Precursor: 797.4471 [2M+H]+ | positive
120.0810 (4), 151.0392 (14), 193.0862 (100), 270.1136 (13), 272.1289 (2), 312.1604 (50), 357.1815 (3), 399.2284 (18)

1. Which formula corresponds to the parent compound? C23H30N2O4
2. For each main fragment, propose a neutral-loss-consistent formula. 399.2284 C23H31N2O4+, 312.1604 C19H22NO3+, 270.1136 C16H16NO3+, 193.0862 C11H13O3+, 151.0392 C8H7O3+, 120.0810 C8H10N+
3. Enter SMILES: COc1ccc(C(=O)Nc2cc(CN3CCOCC3)ccc2C)c(OC(C)C)c1
4. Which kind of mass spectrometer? Bruker timsTOF Pro 2
5. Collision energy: 60 eV
6. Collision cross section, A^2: 276.4
